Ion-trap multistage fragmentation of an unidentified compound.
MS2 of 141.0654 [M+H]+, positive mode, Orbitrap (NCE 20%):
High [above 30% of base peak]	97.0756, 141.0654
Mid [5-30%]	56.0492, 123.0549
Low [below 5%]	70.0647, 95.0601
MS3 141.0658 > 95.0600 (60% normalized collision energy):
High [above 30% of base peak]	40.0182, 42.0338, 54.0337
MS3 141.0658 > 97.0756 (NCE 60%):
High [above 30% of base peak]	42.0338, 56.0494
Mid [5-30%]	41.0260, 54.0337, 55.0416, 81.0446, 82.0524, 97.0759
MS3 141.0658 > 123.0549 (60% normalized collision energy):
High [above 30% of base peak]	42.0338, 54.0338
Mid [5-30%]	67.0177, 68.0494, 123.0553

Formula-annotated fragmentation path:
C6H9N2O2+ -(CH2O2)-> C5H7N2+
C6H9N2O2+ -(CO2)-> C5H9N2+
C6H9N2O2+ -(H2O)-> C6H7N2O+
Determine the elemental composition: C6H8N2O2
Report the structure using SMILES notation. Cc1cnn(C)c1C(=O)O
